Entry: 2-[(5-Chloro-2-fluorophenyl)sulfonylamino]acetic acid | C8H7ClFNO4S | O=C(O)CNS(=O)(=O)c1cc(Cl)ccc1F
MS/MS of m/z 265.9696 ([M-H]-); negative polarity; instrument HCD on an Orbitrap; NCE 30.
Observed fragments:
128.9911,100 / 192.9533,36 / 190.9575,19 / 207.9643,19 / 217.9687,18 / 72.0087,8 / 126.9955,5 / 174.9624,5
